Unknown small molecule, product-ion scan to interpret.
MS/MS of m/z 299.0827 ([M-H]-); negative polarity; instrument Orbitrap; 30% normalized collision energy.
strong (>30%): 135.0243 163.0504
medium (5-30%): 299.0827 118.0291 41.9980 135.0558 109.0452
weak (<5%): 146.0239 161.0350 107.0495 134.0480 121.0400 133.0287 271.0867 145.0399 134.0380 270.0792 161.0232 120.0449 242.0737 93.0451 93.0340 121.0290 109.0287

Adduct [M-H]- -> M = 299.0827 + 1.0073 = 300.0900 Da
Exam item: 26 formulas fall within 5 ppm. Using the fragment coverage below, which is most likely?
C10H14FN6O2P 0.0 ppm, 98%
C9H10F2N8O2 +1.7 ppm, 96%
C16H13FN2O3 -3.5 ppm, 100%
Fragment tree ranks C16H13FN2O3 first (-3.5 ppm, RDBE 11).
Fragment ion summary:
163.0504 C8H7N2O2-, loss of C8H5FO
135.0558 C7H7N2O-, loss of C9H5FO2
118.0291 C7H4NO-, loss of C9H8FNO2
109.0452 C7H6F-, loss of C9H6N2O3
41.9980 CNO-, loss of C15H12FNO2; cyanate
Hence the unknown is O=C(Cc1ccc(F)cc1)NN=Cc1ccc2c(c1)OCO2, corresponding to C16H13FN2O3.
